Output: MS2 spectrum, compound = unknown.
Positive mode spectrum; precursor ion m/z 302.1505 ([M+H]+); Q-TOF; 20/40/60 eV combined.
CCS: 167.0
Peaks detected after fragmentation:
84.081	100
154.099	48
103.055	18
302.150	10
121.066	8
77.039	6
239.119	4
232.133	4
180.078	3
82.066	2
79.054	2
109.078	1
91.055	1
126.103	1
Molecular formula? C16H19N3O3
Report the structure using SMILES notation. n1conc1C1CCCCN1C(=O)C(O)Cc1ccccc1
